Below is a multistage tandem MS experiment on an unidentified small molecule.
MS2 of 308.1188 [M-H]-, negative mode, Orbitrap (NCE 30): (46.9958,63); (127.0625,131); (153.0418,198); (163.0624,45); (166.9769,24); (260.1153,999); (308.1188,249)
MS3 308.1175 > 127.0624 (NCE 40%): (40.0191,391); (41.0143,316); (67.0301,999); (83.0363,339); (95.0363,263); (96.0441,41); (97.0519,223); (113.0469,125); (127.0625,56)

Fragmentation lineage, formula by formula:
C13H18N5O2S- -(C9H11NOS)-> C4H7N4O-
Question: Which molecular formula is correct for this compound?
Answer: C13H19N5O2S
Question: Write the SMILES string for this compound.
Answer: COCc1nc(NC(=O)C(CCSC)n2cccc2)n[nH]1
